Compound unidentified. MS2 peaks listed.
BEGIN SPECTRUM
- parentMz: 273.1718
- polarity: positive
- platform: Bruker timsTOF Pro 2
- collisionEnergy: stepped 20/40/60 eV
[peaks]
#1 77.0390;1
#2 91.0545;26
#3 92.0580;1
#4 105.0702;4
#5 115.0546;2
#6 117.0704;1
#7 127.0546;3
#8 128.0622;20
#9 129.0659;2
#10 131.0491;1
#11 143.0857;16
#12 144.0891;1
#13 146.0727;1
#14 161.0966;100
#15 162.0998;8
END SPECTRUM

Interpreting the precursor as [M+H]+ gives M = 273.1718 - 1.0073, i.e. 272.1645 Da.
11 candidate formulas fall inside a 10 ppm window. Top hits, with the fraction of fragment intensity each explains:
C12H21FN4O2 -1.2 ppm, 29%
C15H20N4O +3.0 ppm, 93%
C13H25N2O2P -3.1 ppm, 18%
C8H17FN10 +8.7 ppm, 39%
C12H24N4OS -9.4 ppm, 16%
Evidence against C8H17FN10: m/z 161.0966 is matched only by C11H13O+ from C15H20N4O.
C15H20N4O (+3.0 ppm, RDBE 8) gives the best fit to the product ions.
Assign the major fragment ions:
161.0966 C11H13O+, loss of C4H8N4
143.0857 C11H11+, loss of C4H10N4O
128.0622 C10H8+, loss of C5H13N4O
127.0546 C10H7+, loss of C5H14N4O
Match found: C15H20N4O / c1ccc(C(C)(C)C)c(C(=O)NC(C)c2nc[nH]n2)c1
